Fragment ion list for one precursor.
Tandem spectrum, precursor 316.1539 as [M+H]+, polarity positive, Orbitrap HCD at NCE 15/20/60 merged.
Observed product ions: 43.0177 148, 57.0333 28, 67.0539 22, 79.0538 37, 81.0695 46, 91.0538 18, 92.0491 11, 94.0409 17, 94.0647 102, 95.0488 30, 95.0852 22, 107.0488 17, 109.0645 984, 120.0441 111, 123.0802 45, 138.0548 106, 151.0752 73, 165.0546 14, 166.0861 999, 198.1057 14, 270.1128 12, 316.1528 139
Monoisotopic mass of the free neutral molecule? 315.1471. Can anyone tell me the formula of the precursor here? C18H22NO4+. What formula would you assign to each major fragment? 166.0861 C9H12NO2+, 109.0645 C7H9O+, 43.0177 C2H3O+. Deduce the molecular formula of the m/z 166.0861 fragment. C9H12NO2+. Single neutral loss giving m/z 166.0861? C9H10O2. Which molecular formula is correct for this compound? C18H21NO4. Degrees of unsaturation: 9. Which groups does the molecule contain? ester; amide; benzene ring; furan. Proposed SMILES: CCOC(=O)c1ccc(NC(=O)CCc2ccc(CC)o2)cc1.
